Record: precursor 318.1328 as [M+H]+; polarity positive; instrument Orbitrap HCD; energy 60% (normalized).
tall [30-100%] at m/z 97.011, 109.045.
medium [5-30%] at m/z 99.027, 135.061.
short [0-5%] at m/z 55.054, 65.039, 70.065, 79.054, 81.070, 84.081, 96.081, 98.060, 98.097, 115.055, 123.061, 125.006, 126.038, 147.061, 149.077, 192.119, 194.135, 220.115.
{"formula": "C18H20FNOS", "smiles": "O=C(Cc1cccs1)N1CCCCC(c2ccc(F)cc2)C1"}
